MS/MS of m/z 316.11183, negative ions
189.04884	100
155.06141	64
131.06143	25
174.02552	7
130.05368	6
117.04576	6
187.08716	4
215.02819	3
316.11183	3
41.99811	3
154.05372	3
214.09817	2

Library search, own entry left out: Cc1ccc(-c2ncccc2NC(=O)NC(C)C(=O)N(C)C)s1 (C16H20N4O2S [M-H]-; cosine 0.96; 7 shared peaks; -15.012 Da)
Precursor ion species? [M-H]-
Best-fit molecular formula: C16H19N3O2S
Sum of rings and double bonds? 9
Q: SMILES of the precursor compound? Cc1ccc(-c2ncccc2NC(=O)N2CCCC2CO)s1
Which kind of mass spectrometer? Orbitrap ID-X, MSn scans merged into one pseudo-MS2
Collision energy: NCE 20/30/40/60 merged
